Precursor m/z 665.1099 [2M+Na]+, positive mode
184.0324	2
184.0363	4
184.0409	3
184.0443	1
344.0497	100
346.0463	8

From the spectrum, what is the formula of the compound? C14H15N3O2S2
Peak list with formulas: 344.0497 C14H15N3NaO2S2+; 184.0363 C9H7NNaO2+
Molecular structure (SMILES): c1ccccc1C(=O)NCC(=O)Nc1nc(C)c(SC)s1
MS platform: Bruker timsTOF Pro 2
CE: 40 eV
CCS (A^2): 244.5
